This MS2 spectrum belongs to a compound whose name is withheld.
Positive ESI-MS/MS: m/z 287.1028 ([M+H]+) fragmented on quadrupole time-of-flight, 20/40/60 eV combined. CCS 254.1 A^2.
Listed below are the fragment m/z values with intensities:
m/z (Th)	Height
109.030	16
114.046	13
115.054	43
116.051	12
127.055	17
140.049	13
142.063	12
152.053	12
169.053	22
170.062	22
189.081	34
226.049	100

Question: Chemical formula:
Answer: C15H14N2O4
Question: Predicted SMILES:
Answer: CON(C)C(=O)c1occc1COc1cccc(C#N)c1
